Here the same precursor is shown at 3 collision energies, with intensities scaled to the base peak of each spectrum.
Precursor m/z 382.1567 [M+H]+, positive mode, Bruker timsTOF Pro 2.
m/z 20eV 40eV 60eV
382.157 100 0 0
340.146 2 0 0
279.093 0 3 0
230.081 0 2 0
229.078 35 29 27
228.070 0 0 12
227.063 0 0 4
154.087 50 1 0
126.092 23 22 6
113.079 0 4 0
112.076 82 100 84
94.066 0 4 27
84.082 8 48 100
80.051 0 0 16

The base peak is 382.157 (C21H21FN3O3+) when the collision energy is low and 84.082 (C5H10N+) when it is high.
{"fragments": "229.078 C13H10FN2O+; 228.070 C13H9FN2O+; 126.092 C7H12NO+; 112.076 C6H10NO+; 84.082 C5H10N+", "formula": "C21H20FN3O3", "smiles": "CC(=O)N1CCC(C(=O)Nc2ccc3nc(-c4ccc(F)cc4)oc3c2)CC1"}
